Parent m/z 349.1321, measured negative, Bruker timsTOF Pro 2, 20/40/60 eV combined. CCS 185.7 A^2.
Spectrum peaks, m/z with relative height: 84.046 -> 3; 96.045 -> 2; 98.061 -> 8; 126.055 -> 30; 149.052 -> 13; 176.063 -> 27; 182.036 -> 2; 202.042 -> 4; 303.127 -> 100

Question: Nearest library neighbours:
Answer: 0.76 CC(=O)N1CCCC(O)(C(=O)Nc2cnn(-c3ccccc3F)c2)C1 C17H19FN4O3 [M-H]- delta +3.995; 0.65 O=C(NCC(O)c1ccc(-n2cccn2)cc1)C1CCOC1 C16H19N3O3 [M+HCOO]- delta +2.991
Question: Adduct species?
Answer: [M+HCOO]-
Question: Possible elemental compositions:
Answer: C15H17FN4O2 (+1.1 ppm), C14H21FO6 (+5.5 ppm), C8H14F2N10O (+6.2 ppm), C10H20N6O3S (+7.0 ppm); 37 CHNOPSFCl formulas within 10 ppm
Question: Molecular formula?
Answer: C15H17FN4O2
Question: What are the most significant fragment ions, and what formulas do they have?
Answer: 303.127 C15H16FN4O2-, 202.042 C10H5FN3O-, 176.063 C9H7FN3-, 126.055 C6H8NO2-, 98.061 C5H8NO-, 84.046 C4H6NO-
Question: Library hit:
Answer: 1-[1-(2-fluorophenyl)-1H-pyrazol-4-yl]-3-[(3-hydroxycyclobutyl)methyl]urea
Question: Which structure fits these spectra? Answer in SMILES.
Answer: O=C(NCC1CC(O)C1)Nc1cnn(-c2ccccc2F)c1
